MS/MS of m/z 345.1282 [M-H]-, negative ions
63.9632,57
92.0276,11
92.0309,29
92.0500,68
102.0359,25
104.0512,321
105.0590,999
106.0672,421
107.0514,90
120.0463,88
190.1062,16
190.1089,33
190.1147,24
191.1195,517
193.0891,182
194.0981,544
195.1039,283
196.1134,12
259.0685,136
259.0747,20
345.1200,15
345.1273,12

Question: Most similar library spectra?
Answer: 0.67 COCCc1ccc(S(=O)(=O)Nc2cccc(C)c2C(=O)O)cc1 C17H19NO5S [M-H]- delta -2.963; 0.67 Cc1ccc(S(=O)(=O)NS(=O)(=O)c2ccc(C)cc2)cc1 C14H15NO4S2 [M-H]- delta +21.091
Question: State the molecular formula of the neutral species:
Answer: C18H22N2O3S
Question: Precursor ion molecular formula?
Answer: C18H21N2O3S-
Question: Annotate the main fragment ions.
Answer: 191.1195 C11H15N2O-; 106.0672 C7H8N-; 105.0590 C7H7N-
Question: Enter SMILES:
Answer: Cc1cccc(S(=O)(=O)Nc2cccc(CN3CCOCC3)c2)c1
Question: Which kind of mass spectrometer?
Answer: Bruker timsTOF Pro 2
Question: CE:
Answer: 60 eV
Question: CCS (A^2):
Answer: 184.8
